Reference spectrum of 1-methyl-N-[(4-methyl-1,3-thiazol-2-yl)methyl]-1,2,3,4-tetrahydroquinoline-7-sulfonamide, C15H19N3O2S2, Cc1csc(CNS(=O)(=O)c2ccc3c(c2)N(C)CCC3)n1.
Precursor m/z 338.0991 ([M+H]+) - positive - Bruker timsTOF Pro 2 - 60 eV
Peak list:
146.0976 (999), 130.0663 (648), 131.0737 (590), 118.0664 (519), 91.0549 (492), 112.0223 (446), 117.0582 (381), 144.0816 (281), 145.0898 (226), 225.0703 (191), 72.0033 (132), 214.0563 (105)
